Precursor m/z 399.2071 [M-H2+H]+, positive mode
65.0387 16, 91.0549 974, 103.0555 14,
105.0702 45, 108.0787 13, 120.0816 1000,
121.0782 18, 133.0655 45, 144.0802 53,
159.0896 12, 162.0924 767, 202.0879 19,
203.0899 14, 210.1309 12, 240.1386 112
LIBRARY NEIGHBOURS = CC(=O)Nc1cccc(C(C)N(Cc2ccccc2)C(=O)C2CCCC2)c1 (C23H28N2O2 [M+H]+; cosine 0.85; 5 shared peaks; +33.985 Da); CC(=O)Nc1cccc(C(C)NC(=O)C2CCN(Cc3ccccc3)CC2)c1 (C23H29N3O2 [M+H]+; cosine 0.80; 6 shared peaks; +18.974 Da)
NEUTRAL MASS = 400.2151
FORMULA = C26H28N2O2
GROUPS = amide, benzene ring
SMILES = c1ccccc1CN(C(=O)CCc1ccccc1)C(C)c1cccc(NC(C)=O)c1
INSTRUMENT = Bruker timsTOF Pro 2
COLLISION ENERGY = 40 eV
CCS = 201.5
